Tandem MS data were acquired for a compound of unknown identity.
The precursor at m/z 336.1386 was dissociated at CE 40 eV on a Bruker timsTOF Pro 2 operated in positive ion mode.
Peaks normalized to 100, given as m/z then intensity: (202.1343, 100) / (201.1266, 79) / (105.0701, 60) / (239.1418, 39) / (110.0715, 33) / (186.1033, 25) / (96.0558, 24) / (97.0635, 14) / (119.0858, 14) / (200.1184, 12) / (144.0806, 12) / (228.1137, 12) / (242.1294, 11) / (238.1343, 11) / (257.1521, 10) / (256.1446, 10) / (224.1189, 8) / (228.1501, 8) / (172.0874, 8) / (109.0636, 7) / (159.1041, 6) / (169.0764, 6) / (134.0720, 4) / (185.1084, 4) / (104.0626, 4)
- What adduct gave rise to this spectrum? [M+H]+
- Exact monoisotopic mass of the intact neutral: 335.1304
- Annotated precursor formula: C16H22N3O3S+
- Assign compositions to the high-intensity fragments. 202.1343 C12H16N3+, 186.1033 C11H12N3+, 110.0715 C5H8N3+, 105.0701 C8H9+, 96.0558 C4H6N3+
- What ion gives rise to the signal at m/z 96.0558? C4H6N3+
- The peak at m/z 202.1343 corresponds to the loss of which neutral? C4H6O3S
- Provide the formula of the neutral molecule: C16H21N3O3S
- How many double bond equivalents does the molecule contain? 8
- Which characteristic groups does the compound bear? amide; sulfone; benzene ring; pyrazole
- Predicted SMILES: Cc1ccccc1CCc1cc(NC(=O)C(C)S(C)(=O)=O)[nH]n1
